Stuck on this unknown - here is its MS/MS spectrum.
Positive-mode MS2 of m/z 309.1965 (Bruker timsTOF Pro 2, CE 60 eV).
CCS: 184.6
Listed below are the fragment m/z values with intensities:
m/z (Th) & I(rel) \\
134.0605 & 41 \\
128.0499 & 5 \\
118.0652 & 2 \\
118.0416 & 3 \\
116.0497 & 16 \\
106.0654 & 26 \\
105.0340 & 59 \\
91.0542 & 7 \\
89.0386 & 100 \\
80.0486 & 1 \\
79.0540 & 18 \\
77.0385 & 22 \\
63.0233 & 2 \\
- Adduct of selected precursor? [M+H]+
- Molecular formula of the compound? C20H24N2O
- Canonical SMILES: CC(C)(C)c1ccc2c(c1)CCN2C(=O)c1ccc(CN)cc1
